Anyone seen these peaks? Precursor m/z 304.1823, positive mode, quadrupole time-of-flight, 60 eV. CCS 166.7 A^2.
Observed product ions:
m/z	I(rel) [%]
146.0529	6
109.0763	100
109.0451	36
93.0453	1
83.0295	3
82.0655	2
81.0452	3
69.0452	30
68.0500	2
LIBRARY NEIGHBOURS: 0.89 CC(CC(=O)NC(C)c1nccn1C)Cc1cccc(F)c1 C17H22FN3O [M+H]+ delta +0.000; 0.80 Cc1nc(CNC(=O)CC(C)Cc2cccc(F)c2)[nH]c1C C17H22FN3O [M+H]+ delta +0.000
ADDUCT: [M+H]+
FORMULA: C17H22FN3O
FRAGMENTS: 109.0763 C6H9N2+, 109.0451 C7H6F+, 69.0452 C3H5N2+
DIAGNOSTIC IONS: 109.0451 = fluorobenzyl
RDBE: 8
SMILES: CC(CC(=O)NC(C)(C)c1ncc[nH]1)Cc1cccc(F)c1
